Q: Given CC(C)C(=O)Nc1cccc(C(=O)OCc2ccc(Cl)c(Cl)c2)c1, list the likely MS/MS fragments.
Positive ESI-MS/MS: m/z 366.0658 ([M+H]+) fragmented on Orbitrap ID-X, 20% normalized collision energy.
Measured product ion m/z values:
158.9762=100 "C7H5Cl2+" / 278.0146=18 "C14H10Cl2NO+" / 348.0562=9 "C18H16Cl2NO2+" / 366.0666=6 "C18H18Cl2NO3+"
